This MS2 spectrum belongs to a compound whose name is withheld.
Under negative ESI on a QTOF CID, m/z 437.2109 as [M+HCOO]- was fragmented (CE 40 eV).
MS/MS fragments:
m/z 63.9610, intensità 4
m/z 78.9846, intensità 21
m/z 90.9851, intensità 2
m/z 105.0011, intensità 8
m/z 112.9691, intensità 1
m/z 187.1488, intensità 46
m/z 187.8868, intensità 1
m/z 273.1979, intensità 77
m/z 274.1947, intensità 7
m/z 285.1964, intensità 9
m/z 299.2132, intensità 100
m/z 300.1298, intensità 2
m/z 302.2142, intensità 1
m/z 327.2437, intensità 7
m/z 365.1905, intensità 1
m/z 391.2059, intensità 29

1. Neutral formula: C21H32N2O3S
2. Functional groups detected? amide, sulfone, tertiary amine, benzene ring
3. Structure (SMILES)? CC(C)c1ccc(C2(C(=O)NCCN3CCS(=O)(=O)CC3)CCCC2)cc1
